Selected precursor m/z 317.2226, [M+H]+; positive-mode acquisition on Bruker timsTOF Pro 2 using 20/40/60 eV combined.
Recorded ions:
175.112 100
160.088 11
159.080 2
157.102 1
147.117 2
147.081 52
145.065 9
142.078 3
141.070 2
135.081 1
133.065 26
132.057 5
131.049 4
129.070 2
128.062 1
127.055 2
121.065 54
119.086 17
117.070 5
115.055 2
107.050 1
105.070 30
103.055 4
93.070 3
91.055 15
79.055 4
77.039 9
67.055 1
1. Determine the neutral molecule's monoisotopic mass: 316.2151
2. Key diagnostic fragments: 91.055 = benzyl/tropylium; 77.039 = phenyl
3. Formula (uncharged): C19H28N2O2
4. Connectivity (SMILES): CC(=O)N1CCC(NCc2ccc(C)cc2OCC2CC2)CC1
